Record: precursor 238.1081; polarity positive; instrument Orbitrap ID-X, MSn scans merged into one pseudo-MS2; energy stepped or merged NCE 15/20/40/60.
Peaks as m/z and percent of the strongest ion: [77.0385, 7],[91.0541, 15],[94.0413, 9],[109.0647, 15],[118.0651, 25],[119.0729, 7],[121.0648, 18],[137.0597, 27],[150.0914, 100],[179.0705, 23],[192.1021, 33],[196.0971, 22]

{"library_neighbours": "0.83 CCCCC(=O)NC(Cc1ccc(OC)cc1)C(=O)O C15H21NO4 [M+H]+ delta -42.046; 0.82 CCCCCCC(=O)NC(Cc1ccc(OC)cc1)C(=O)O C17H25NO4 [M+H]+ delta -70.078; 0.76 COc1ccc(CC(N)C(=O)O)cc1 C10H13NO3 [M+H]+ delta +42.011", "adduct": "[M+H]+", "formula": "C12H15NO4", "fragments": "196.0971 C10H14NO3+, 192.1021 C11H14NO2+, 179.0705 C10H11O3+, 150.0914 C9H12NO+, 137.0597 C8H9O2+, 121.0648 C8H9O+, 118.0651 C8H8N+, 91.0541 C7H7+", "diagnostic_ions": "121.0648 = methoxybenzyl; 91.0541 = benzyl/tropylium; 77.0385 = phenyl", "groups": "carboxylic acid; amide; methoxy; benzene ring", "smiles": "COc1ccc(CC(NC(C)=O)C(=O)O)cc1", "name": "2-acetamido-3-(4-methoxyphenyl)propanoic Acid"}
